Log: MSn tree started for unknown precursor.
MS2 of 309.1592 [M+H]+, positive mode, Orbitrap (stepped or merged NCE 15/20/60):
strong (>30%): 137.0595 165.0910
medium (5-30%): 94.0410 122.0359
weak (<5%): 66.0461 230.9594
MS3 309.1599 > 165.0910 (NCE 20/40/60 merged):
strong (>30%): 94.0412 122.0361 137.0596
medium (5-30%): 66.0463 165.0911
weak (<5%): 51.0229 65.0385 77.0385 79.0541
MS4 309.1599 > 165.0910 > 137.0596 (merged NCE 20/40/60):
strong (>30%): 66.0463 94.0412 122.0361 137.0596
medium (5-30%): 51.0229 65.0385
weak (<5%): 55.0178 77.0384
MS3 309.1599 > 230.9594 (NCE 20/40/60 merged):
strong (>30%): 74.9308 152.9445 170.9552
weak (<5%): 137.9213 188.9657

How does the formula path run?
C19H21N2O2+ -(C9H8N2)-> C10H13O2+ -(C2H4)-> C8H9O2+
FORMULA: C19H20N2O2
SMILES: CCOc1ccc(CNc2cccc3cccnc23)cc1OC
